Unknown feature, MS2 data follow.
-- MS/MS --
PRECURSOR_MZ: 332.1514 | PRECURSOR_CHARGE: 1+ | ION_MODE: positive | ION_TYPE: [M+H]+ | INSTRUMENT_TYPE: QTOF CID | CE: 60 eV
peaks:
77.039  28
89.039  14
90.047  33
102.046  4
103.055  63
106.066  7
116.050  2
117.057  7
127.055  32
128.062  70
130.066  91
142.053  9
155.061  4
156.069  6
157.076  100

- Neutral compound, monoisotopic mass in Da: 331.1433
- Formula, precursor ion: C19H18N5O+
- Predicted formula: C19H17N5O
- 2D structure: C#CCNC(=O)c1ccc(NCc2ccc(-n3cccn3)cc2)nc1
